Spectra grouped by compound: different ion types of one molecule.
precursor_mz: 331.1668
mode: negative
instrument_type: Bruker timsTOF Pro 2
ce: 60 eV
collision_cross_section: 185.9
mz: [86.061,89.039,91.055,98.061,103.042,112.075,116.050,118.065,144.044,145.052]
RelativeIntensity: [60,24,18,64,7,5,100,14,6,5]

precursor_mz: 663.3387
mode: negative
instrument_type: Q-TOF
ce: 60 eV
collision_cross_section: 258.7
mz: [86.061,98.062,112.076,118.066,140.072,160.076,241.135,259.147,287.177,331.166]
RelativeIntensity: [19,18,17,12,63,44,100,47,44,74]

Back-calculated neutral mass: 332.1741 from 331.1668 as [M-H]-; 332.1730 from 663.3387 as [2M-H]-.
What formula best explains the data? C18H24N2O4. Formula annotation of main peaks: from the [2M-H]- precursor, 331.166 C18H23N2O4-; 259.147 C15H19N2O2-; 241.135 C15H17N2O-; 160.076 C10H10NO-; 140.072 C7H10NO2-. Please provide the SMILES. CCN(CC)C(=O)CCCC(=O)N1Cc2ccc(C(=O)O)cc2C1. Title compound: 2-[4-(diethylcarbamoyl)butanoyl]-2,3-dihydro-1H-isoindole-5-carboxylic acid.
